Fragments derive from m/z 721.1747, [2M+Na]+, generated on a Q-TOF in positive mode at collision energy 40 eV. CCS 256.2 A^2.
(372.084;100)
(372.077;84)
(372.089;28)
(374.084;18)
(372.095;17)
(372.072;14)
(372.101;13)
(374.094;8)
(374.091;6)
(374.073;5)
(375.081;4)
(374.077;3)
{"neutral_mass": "349.0919", "formula": "C16H19N3O2S2"}
